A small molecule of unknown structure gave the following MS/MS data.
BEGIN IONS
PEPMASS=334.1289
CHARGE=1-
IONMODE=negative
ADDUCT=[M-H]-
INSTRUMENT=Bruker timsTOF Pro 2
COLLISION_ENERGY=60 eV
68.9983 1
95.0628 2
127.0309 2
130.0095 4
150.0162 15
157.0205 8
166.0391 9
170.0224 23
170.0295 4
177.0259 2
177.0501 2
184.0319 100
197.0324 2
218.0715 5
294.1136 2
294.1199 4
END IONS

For [M-H]- the neutral molecule weighs 334.1289 + 1.0073 = 335.1362.
A 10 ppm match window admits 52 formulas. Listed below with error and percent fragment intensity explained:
C16H16F3N5 +1.2 ppm, 95%
C10H21N7O4S -4.2 ppm, 91%
C18H17N5O2 -6.1 ppm, 87%
C9H19FN9O2P -6.4 ppm, 89%
C13H25N3O3S2 +7.3 ppm, 91%
Assigned: C16H16F3N5; ppm error +1.2; rings + double bonds 10.
Peak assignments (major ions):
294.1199 C15H15F3N3-, loss of CN2
170.0224 C8H3F3N-, loss of C8H12N4
157.0205 C9H2FN2-, loss of C7H13F2N3
150.0162 C8H2F2N-, loss of C8H13FN4
130.0095 C8HFN-, loss of C8H14F2N4
Solution: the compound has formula C16H16F3N5 and SMILES N#Cc1cc(NCc2nnc3n2CCCCC3)ccc1C(F)(F)F.
